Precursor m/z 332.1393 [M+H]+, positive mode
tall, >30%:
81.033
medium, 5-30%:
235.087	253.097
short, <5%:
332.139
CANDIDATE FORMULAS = C20H17N3O2 (-0.2 ppm), C12H27ClFN3S2 (+0.4 ppm), C12H21N5O4S (+1.8 ppm), C13H17N9S (-2.2 ppm), C11H26ClN3O4S (-3.7 ppm); 27 CHNOPSFCl formulas within 5 ppm
FORMULA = C20H17N3O2
RDBE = 14
NAME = N-[(FURAN-2-YL)METHYL]-3-(4-METHYLPHENYL)IMIDAZO[1,2-A]PYRIDINE-2-CARBOXAMIDE
SMILES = Cc1ccc(-c2c(C(=O)NCc3ccco3)nc3ccccn23)cc1
INSTRUMENT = Orbitrap ID-X
COLLISION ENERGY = 30% (normalized)
